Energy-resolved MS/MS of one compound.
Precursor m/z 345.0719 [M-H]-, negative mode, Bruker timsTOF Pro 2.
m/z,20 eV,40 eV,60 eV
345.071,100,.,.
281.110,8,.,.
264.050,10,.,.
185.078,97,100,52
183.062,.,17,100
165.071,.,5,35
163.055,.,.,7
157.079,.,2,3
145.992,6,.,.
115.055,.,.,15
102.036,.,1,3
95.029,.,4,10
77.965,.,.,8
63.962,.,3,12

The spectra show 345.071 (C17H14FN2O3S-) as the strongest signal at low energy, with 183.062 (C13H8F-) taking its place at high energy.
FRAGMENTS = 185.078 C13H10F-; 183.062 C13H8F-; 165.071 C13H9-; 95.029 C6H4F-; 63.962 O2S-
FORMULA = C17H15FN2O3S
SMILES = O=S(=O)(Cc1ccon1)NC(c1ccccc1)c1cccc(F)c1
NAME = N-[(3-fluorophenyl)(phenyl)methyl]-1-(1,2-oxazol-3-yl)methanesulfonamide
